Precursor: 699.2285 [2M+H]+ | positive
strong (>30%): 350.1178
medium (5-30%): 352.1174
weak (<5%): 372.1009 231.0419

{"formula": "C16H19N3O4S", "instrument": "Bruker timsTOF Pro 2", "collision_energy": "20 eV", "ccs": "236.2"}
